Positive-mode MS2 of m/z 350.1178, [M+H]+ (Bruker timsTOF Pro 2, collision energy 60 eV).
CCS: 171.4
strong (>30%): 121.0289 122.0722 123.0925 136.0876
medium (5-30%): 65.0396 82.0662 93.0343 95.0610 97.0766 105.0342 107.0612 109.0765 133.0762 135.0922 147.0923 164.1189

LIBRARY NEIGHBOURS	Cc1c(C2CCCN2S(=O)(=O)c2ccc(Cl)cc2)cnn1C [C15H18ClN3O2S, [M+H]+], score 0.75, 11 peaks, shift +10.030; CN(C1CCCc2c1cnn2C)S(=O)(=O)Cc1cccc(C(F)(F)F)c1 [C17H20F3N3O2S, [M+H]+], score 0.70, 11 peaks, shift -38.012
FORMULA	C16H19N3O4S
DIAGNOSTIC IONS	105.0342 = benzoyl
GROUPS	carboxylic acid; sulfonamide; benzene ring; pyrrolidine; pyrazole
SMILES	Cc1c(C2CCCN2S(=O)(=O)c2cccc(C(=O)O)c2)cnn1C
NAME	3-{[2-(1,5-dimethyl-1H-pyrazol-4-yl)pyrrolidin-1-yl]sulfonyl}benzoic acid
